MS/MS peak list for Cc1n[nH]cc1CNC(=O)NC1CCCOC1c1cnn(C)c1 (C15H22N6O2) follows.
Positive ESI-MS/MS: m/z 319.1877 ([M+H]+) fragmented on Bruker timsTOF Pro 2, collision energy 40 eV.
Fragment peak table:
83.061(0.06) = C4H7N2+;91.055(0.03);95.060(1.00) = C5H7N2+;105.044(0.04) = C6H5N2+;109.076(0.06) = C6H9N2+;121.077(0.03) = C7H9N2+;123.055(0.03) = C6H7N2O+;124.066(0.03);136.086(0.04) = C7H10N3+;137.071(0.17) = C7H9N2O+;149.094(0.04);165.103(0.79) = C9H13N2O+;182.131(0.04);190.098(0.17) = C10H12N3O+;204.115(0.04) = C11H14N3O+;208.110(0.04)
Collision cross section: 178.7
